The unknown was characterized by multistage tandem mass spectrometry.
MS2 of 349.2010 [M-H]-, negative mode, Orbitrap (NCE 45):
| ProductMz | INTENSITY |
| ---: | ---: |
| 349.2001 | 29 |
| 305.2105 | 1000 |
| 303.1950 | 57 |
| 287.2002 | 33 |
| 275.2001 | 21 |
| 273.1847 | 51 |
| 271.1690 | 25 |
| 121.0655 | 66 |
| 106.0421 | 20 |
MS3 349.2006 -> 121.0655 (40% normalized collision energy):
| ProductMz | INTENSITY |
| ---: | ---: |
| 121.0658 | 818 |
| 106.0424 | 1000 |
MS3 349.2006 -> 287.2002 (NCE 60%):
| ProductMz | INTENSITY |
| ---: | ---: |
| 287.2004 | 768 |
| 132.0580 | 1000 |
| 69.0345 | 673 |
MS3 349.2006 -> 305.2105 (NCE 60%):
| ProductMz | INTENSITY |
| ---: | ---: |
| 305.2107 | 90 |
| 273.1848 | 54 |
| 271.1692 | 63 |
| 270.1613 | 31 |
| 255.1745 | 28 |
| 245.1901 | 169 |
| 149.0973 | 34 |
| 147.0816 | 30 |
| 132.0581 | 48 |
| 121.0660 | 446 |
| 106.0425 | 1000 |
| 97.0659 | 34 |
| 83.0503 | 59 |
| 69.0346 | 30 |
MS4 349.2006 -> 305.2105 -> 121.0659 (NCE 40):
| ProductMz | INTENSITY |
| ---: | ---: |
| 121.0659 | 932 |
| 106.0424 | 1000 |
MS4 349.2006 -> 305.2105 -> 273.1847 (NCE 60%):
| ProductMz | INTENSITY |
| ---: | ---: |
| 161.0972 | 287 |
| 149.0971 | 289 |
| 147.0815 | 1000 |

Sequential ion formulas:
C20H29O5- -(C12H20O4)-> C8H9O-
C20H29O5- -(CH2O3)-> C19H27O2-
C20H29O5- -(CO2)-> C19H29O3- -(C11H20O2)-> C8H9O-
C20H29O5- -(CO2)-> C19H29O3- -(CH4O)-> C18H25O2-
Formula	C20H30O5
Class	Naphthofurans
Smiles	C1(O)CC2C(C)(CO)CCCC2(C)C2CC3(O)OC(=O)C=C3C(C)C12
